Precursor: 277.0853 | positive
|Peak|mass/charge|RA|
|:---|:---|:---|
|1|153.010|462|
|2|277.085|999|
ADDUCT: [M+H]+
NEUTRAL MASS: 276.0778
FORMULA: C13H13ClN4O
FRAGMENTS: 153.010 C8H6ClO+
SMILES: Cc1cccc(C(=O)N2CCn3cnnc3C2)c1Cl
INSTRUMENT: Orbitrap ID-X
COLLISION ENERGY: NCE 20%
